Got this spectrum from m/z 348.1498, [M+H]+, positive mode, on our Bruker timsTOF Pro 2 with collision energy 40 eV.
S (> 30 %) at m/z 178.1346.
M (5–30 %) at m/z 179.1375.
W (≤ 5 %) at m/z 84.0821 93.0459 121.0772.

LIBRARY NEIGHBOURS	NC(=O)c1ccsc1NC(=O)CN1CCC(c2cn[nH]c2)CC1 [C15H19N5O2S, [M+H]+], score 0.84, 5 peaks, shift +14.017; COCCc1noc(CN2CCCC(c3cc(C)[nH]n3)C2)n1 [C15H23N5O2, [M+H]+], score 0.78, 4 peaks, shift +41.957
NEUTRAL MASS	347.1416
FORMULA	C16H21N5O2S
SMILES	CC(C(=O)Nc1sccc1C(N)=O)N1CCC(c2cn[nH]c2)CC1
